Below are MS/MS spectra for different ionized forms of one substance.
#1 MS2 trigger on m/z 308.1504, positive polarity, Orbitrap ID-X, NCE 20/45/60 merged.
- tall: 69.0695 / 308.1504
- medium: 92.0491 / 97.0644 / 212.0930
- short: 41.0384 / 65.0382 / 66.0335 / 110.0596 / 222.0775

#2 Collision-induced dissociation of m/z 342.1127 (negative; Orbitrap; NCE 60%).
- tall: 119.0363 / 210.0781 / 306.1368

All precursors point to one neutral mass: 307.1431 from 308.1504 as [M+H]+; 307.1433 from 342.1127 as [M+Cl]-.
formula: C17H17N5O
fragments: from the [M+H]+ precursor, 212.0930 C11H10N5+, 110.0596 C6H8NO+, 97.0644 C6H9O+, 92.0491 C6H6N+, 69.0695 C5H9+
smiles: c1cc(-c2cccc(NC(=O)C3CCCC3)c2)nn2cnnc12
